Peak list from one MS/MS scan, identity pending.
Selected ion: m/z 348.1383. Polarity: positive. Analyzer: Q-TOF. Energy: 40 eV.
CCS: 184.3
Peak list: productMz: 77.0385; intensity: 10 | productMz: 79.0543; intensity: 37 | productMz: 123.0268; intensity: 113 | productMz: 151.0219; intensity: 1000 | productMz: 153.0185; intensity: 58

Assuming [M+H]+, what neutral mass results? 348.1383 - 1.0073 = 347.1310 Da.
Of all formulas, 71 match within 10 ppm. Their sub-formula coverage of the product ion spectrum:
C15H15F2N7O +1.2 ppm, 100%
C17H21N3O3S +1.9 ppm, 100%
C13H21N3O8 -5.3 ppm, 100%
No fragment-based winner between C17H21N3O3S and C13H21N3O8; C17H21N3O3S is assigned (+1.9 ppm, RDBE 9).
Top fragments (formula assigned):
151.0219 C8H7OS+, loss of C9H15N3O2
123.0268 C7H7S+, loss of C10H15N3O3
79.0543 C6H7+, loss of C11H15N3O3S
So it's CSc1ccc(C(=O)N2CCOCC2c2noc(C(C)C)n2)cc1, which fits C17H21N3O3S.
